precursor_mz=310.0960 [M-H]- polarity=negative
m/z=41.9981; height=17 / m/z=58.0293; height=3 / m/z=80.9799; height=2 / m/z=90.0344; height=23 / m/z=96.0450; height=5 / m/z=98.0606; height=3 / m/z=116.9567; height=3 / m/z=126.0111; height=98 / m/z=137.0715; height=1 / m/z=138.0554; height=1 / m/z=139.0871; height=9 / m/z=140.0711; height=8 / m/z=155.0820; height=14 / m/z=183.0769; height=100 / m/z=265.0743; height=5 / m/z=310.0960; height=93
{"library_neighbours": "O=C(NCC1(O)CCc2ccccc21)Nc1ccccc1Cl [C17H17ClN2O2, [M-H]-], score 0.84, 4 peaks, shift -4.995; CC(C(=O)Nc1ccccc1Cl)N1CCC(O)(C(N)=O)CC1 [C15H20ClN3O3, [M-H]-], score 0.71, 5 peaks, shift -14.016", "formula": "C14H18ClN3O3", "fragments": "265.0743 C13H14ClN2O2-; 183.0769 C8H11N2O3-; 155.0820 C7H11N2O2-; 140.0711 C7H10NO2-; 139.0871 C7H11N2O-; 126.0111 C6H5ClN-; 90.0344 C6H4N-; 41.9981 CNO-", "groups": "amide, alcohol, tertiary amine, benzene ring, piperidine, aryl chloride", "smiles": "NC(=O)C1(O)CCCN(CC(=O)Nc2ccccc2Cl)C1", "instrument": "Orbitrap ID-X", "collision_energy": "merged NCE 20/30/60"}
